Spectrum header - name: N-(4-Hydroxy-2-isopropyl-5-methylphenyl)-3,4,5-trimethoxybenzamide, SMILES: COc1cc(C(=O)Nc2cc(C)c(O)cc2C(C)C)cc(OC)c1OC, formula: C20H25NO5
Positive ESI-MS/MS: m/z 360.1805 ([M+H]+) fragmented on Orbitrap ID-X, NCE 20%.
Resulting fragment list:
strong (>30%): 360.1804 318.1336 169.0861
medium (5-30%): 195.0655 154.0625
weak (<5%): 318.0905
